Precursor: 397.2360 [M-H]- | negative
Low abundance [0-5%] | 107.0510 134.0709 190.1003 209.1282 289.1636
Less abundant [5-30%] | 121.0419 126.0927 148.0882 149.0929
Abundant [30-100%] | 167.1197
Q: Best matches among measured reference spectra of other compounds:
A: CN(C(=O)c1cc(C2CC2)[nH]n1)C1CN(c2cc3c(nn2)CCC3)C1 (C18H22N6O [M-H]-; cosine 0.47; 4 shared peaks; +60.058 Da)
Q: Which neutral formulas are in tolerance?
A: C21H30N6O2 (+0.6 ppm), C18H39FN2O2S2 (-1.1 ppm), C18H34ClF3N4 (+2.2 ppm), C20H40ClFO2S (+2.8 ppm); 53 CHNOPSFCl formulas within 10 ppm
Q: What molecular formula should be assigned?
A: C21H30N6O2
Q: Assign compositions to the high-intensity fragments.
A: 167.1197 C9H15N2O-, 148.0882 C8H10N3-, 134.0709 C7H8N3-, 126.0927 C7H12NO-, 121.0419 C6H5N2O-
Q: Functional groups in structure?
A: amide, pyrrolidine, imidazole, pyrazole
Q: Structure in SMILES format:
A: CCCC1(C(=O)NC2CN(C(=O)CCc3cn[nH]c3)CC2c2cncn2C)CC1
Q: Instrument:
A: Bruker timsTOF Pro 2
Q: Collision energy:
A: 60 eV
Q: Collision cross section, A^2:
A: 193.4
